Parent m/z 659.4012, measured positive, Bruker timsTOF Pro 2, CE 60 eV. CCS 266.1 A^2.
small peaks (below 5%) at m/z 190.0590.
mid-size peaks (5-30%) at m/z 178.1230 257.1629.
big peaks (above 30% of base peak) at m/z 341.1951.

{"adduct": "[2M+Na]+", "formula": "C17H26N4O2", "smiles": "CCC(NC(=O)N1CC2CC3CC(C2)CC1C3)c1noc(C)n1"}
